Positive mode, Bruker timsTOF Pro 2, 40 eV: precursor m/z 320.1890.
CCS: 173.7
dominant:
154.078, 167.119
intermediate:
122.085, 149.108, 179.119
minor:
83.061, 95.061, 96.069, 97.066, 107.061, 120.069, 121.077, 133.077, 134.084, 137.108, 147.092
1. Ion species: [M+H]+
2. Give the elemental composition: C16H22FN5O
3. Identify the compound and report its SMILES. CCc1ncnc(NCC2CCCOC2c2nccn2C)c1F
